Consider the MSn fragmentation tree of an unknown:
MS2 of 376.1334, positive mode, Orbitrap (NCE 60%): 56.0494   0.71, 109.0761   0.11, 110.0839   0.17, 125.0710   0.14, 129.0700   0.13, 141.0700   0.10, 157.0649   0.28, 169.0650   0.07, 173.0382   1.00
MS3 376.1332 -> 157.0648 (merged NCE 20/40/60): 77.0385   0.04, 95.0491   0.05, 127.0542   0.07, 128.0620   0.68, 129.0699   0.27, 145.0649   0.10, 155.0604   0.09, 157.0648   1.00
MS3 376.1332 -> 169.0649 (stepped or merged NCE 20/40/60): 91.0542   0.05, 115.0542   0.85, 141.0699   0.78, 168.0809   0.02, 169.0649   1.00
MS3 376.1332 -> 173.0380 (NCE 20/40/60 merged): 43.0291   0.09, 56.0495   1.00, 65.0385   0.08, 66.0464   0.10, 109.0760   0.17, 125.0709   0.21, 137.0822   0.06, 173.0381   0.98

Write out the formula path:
C18H22N3O4S+ -(C7H13N3O3S)-> C11H9O+
C18H22N3O4S+ -(C6H13N3O3S)-> C12H9O+
C18H22N3O4S+ -(C12H13NO2)-> C6H9N2O2S+
Adduct	[M+H]+
Formula	C18H21N3O4S
Smiles	Cc1nn(C)c(C)c1S(=O)(=O)N1CCC2(CC1)OC(=O)c1ccccc12
